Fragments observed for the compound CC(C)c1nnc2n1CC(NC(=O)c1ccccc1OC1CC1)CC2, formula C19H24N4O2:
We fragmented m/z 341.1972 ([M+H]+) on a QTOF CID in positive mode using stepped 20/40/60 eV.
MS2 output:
77.0395=2 105.0342=2
105.0708=4 115.0550=7
121.0292=3 125.0954=3
133.0292=9 133.0656=4
138.1034=5 148.0878=4
161.0609=4 164.1191=18
179.1299=2 182.1297=8
221.1770=11 341.1991=100
Ion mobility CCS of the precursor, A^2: 184.6
